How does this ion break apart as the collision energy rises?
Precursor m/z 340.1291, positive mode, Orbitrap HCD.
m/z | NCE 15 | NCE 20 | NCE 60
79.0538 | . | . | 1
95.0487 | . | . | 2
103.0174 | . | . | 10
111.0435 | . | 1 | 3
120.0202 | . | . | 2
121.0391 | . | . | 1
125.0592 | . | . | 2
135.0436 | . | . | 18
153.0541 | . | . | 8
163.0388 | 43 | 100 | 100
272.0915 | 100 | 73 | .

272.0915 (C15H14NO4+) dominates at low energy and 163.0388 (C9H7O3+) at high energy.
- In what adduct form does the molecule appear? [M+H]+
- Formula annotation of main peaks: 272.0915 C15H14NO4+, 163.0388 C9H7O3+, 135.0436 C8H7O2+, 103.0174 C7H3O+
- What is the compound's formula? C18H17N3O4
- Structure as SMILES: COC(=O)c1ccc(C(=O)NCC(c2ccco2)n2cccn2)cc1
